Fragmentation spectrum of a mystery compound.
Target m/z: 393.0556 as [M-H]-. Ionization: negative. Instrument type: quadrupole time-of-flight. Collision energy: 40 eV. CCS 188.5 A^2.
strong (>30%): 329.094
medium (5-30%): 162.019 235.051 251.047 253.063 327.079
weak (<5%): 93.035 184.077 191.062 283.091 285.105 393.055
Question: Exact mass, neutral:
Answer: 394.0623
Question: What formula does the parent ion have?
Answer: C20H13N2O5S-
Question: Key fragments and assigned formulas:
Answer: 184.077 C12H10NO-, 93.035 C6H5O-
Question: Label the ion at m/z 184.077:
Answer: C12H10NO-
Question: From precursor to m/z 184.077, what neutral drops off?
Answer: C8H3NO4S
Question: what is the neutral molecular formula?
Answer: C20H14N2O5S
Question: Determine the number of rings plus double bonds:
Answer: 15
Question: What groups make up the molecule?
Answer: imide, aniline nitrogen, sulfonamide, benzene ring
Question: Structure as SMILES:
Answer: O=C1NC(=O)c2cc(S(=O)(=O)Nc3cccc(Oc4ccccc4)c3)ccc21
